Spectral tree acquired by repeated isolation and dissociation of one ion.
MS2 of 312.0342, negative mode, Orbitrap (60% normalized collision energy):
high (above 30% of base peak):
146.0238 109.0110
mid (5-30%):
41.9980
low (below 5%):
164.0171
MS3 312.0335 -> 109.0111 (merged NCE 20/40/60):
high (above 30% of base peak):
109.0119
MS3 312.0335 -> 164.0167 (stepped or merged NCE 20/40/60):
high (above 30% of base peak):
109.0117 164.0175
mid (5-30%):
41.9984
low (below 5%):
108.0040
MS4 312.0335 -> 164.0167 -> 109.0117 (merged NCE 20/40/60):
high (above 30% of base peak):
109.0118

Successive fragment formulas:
C16H10NO4S- -(C10H5NO4)-> C6H5S-
C16H10NO4S- -(C8H4O3)-> C8H6NOS- -(C2HNO)-> C6H5S-
1. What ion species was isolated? [M-H]-
2. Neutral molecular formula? C16H11NO4S
3. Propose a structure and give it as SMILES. S(CN1C(=O)c2ccccc2C1=O)c1ccccc1C(=O)O
